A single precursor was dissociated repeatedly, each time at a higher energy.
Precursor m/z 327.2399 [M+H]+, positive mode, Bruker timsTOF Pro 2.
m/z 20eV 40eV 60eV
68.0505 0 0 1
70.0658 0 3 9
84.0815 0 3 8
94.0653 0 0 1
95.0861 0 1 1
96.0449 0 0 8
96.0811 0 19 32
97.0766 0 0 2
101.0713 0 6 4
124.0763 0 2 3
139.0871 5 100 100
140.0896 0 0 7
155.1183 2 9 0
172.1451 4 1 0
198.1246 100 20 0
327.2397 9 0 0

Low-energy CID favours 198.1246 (C9H16N3O2+), whereas high-energy CID favours 139.0871 (C7H11N2O+).
Q: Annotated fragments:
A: 198.1246 C9H16N3O2+; 139.0871 C7H11N2O+; 96.0811 C6H10N+
Q: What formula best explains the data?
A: C16H30N4O3
Q: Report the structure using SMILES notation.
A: CNC(=O)CN1CCC(NC(=O)NC2CCOC(C)(C)C2)CC1
